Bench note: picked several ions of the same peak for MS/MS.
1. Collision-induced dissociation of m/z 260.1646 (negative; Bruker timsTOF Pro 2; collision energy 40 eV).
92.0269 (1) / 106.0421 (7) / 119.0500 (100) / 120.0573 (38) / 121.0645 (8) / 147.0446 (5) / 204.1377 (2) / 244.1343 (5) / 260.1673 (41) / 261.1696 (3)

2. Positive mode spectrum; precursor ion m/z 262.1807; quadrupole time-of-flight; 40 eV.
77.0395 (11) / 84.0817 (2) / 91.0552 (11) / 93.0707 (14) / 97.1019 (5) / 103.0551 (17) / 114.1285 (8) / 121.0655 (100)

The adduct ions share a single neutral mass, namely 261.1719 from 260.1646 as [M-H]-; 261.1734 from 262.1807 as [M+H]+.
1. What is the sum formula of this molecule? C16H23NO2
2. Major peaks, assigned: from the [M+H]+ precursor, 121.0655 C8H9O+, 103.0551 C8H7+, 93.0707 C7H9+, 91.0552 C7H7+, 77.0395 C6H5+
3. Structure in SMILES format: CC(C(=O)N1CCCC(C)C1C)c1cccc(O)c1
